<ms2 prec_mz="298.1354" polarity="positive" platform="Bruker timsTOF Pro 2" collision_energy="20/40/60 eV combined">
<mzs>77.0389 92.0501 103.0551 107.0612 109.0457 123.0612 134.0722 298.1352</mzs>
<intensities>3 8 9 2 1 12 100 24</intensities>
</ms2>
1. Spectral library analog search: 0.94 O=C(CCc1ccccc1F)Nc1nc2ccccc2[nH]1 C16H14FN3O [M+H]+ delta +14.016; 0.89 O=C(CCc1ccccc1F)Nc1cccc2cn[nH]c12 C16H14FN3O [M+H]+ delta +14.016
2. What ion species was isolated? [M+H]+
3. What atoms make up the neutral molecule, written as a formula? C17H16FN3O
4. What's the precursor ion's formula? C17H17FN3O+
5. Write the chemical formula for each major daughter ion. 123.0612 C8H8F+
6. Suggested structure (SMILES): CC(CC(=O)Nc1nc2ccccc2[nH]1)c1ccc(F)cc1
